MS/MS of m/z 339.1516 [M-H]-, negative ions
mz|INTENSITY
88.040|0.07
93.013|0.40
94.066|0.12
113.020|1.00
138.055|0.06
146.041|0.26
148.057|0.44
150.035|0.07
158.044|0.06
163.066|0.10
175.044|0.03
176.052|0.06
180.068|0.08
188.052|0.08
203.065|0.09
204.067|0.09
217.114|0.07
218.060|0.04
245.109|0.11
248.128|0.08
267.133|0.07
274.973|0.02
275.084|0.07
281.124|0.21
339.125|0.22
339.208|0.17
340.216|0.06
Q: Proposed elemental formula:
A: C17H22F2N2O3
Q: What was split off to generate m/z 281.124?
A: C2H4NO
Q: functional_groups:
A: amide, methoxy, benzene ring, aryl fluoride
Q: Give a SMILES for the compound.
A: COCC(=O)NC(C(=O)NC1CC1c1c(F)cccc1F)C(C)C
Q: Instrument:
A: Bruker timsTOF Pro 2
Q: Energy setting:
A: 40 eV
Q: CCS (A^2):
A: 191.9
